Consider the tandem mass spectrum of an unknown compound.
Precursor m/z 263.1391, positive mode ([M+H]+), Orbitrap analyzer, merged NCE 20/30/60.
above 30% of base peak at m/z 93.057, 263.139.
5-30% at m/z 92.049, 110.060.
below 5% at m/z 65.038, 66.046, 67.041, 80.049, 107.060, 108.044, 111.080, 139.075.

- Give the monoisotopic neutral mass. 262.1317
- Which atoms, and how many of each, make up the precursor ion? C14H19N2O3+
- Can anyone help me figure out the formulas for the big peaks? 139.075 C8H11O2+, 110.060 C6H8NO+, 108.044 C6H6NO+, 93.057 C6H7N+, 92.049 C6H6N+
- Calculated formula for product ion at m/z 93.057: C6H7N+
- Determine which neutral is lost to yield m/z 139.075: C6H8N2O
- State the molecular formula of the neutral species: C14H18N2O3
- double_bond_equivalents: 7
- What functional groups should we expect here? amide; pyridine
- Structure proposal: O=C(NOCc1cccnc1)C12CCCC1OCC2
